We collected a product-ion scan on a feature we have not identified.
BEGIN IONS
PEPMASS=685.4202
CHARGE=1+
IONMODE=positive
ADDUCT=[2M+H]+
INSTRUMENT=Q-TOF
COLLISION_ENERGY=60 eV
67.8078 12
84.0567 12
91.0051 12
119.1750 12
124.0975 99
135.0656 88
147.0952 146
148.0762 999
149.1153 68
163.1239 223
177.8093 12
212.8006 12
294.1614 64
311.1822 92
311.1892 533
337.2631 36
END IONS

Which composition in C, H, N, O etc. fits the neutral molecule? C19H26N4O2
Give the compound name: N,N-dimethyl-4-{4-[(5-methyl-1,2-oxazol-3-yl)methyl]-1,4-diazepane-1-carbonyl}aniline
Annotation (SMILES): Cc1cc(CN2CCCN(C(=O)c3ccc(N(C)C)cc3)CC2)no1
